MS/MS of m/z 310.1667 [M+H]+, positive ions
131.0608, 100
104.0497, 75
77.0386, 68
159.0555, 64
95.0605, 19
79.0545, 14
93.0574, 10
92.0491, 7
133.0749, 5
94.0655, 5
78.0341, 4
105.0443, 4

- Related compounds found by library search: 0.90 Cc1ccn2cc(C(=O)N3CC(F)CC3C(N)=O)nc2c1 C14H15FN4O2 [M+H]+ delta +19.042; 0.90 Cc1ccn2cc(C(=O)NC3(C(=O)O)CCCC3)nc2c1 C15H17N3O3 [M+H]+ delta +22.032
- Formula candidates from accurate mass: C17H19N5O (+1.5 ppm), C9H20F5N5O (+2.0 ppm), C16H23NO5 (+5.8 ppm), C14H25F2NO2S (+6.5 ppm), C12H25FN3O3P (-7.5 ppm); 21 CHNOPSFCl formulas within 10 ppm
- Elemental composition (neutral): C17H19N5O
- Assign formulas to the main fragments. 159.0555 C9H7N2O+; 133.0749 C8H9N2+; 131.0608 C8H7N2+; 104.0497 C7H6N+; 95.0605 C5H7N2+; 94.0655 C6H8N+; 93.0574 C6H7N+; 92.0491 C6H6N+
- Ring/double-bond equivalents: 11
- Structure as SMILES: Cc1ccn2cc(C(=O)N3CCCC3c3cnn(C)c3)nc2c1
- Instrument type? Bruker timsTOF Pro 2
- Which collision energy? 60 eV
- CCS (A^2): 174.9
